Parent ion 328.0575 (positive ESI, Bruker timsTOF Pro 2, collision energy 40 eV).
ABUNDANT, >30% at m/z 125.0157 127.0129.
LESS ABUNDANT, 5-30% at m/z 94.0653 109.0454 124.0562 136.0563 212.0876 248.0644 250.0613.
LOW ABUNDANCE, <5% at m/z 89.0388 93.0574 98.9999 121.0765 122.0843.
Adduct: [M+H]+
Formula: C15H15ClFNO2S
Fragments: 248.0644 C14H12ClFN+; 212.0876 C14H11FN+; 136.0563 C8H7FN+; 125.0157 C7H6Cl+; 124.0562 C7H7FN+; 109.0454 C7H6F+; 89.0388 C7H5+
Diagnostic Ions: 125.0157 = chlorobenzyl; 109.0454 = fluorobenzyl
Smiles: C(Nc1ccc(F)cc1CS(C)(=O)=O)c1ccccc1Cl
